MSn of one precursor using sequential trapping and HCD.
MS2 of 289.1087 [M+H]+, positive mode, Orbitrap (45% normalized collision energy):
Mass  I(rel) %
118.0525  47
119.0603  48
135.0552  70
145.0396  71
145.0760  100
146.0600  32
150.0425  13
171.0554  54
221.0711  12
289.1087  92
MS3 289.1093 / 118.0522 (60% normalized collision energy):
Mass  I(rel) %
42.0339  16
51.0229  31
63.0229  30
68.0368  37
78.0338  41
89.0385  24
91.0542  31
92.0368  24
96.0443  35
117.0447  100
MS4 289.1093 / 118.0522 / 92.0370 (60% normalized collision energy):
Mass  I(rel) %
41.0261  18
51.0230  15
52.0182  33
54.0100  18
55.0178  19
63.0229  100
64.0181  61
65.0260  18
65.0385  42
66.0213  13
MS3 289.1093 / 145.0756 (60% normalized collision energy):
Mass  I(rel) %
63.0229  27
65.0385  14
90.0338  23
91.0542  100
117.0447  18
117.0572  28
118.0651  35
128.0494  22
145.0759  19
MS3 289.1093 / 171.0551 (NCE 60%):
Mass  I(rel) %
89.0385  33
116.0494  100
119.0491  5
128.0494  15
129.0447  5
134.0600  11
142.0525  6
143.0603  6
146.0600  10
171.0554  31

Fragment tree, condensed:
C17H13N4O+, minus C10H7N2O gives C7H6N2+, minus C2H2 gives C5H4N2+
C17H13N4O+, minus C8H4N2O gives C9H9N2+
C17H13N4O+, minus C7H6N2 gives C10H7N2O+
- Formula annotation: C17H12N4O
- Can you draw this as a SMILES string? O=C(Nc1cnc2ccccc2c1)c1ccc2nccn2c1
